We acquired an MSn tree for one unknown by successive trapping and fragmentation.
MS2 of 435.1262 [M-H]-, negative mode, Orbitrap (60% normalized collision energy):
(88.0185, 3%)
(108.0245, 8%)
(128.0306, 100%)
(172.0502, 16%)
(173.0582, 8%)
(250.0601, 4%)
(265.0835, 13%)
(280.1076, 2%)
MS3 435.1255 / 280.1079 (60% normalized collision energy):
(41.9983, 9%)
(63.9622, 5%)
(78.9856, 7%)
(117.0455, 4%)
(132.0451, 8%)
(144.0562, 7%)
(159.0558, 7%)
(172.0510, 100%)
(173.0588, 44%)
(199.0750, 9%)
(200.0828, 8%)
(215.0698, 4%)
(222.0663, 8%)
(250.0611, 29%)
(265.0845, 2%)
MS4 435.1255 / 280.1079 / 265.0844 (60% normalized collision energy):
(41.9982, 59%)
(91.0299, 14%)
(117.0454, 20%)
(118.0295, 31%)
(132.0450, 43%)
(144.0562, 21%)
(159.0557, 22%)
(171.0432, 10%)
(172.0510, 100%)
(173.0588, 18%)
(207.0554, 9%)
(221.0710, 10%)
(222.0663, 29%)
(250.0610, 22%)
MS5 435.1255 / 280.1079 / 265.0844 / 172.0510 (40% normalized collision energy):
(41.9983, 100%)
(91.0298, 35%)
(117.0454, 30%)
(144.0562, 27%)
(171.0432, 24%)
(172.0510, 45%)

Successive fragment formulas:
C23H17F2N4O3-, minus C7H3F2NO gives C16H14N3O2-, minus CH3 gives C15H11N3O2-, minus C6H5O gives C9H6N3O-
{"formula": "C23H18F2N4O3", "smiles": "COc1ccc(-n2c(C)nc3ccc(NC(=O)Nc4cc(F)ccc4F)cc3c2=O)cc1"}
